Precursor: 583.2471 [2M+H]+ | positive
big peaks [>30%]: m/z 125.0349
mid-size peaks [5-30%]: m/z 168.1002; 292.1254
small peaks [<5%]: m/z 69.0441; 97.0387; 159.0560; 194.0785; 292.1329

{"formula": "C12H16F3N3O2", "fragments": "168.1002 C7H13F3N+, 125.0349 C5H5N2O2+", "groups": "amide, piperidine, imidazole, trifluoromethyl", "name": "1-methyl-4-[3-(2,2,2-trifluoroethyl)piperidine-1-carbonyl]-2,3-dihydro-1H-imidazol-2-one", "smiles": "Cn1cc(C(=O)N2CCCC(CC(F)(F)F)C2)[nH]c1=O", "instrument": "Bruker timsTOF Pro 2", "collision_energy": "60 eV", "ccs": "235.9"}
